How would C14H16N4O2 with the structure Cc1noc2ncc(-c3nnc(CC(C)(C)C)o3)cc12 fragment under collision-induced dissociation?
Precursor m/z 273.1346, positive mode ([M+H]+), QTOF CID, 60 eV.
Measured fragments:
{"peaks": {"64.019": 35, "66.034": 46, "78.034": 46, "105.033": 38, "105.045": [42, "C6H5N2+"], "131.048": 85, "133.041": [100, "C7H5N2O+"], "160.052": 52}}
